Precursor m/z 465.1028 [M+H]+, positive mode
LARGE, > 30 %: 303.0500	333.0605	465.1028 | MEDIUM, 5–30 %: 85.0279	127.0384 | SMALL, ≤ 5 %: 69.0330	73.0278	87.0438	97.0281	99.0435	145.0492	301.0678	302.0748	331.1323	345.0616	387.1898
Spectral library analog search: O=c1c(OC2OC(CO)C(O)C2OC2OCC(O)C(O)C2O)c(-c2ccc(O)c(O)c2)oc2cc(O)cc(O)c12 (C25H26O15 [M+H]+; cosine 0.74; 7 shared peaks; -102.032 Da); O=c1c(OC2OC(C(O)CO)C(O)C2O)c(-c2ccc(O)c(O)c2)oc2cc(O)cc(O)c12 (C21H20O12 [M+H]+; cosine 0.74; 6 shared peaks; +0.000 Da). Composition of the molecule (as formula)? C21H20O12. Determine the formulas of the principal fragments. 333.0605 C16H13O8+, 303.0500 C15H11O7+, 145.0492 C6H9O4+, 127.0384 C6H7O3+, 85.0279 C4H5O2+, 73.0278 C3H5O2+. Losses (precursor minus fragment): C5H8O4 (an anhydropentose) to 333.0605; C6H10O5 (an anhydrohexose) to 303.0500. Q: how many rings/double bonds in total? 12. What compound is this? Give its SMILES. O=c1c(O)c(-c2ccc(O)c(OC3OC(CO)C(O)C(O)C3O)c2)oc2cc(O)cc(O)c12. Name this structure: quercetin-3'-glucoside. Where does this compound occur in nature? Gossypium hirsutum, Gossypium arboreum. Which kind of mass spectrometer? Orbitrap ID-X. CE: 20% (normalized).
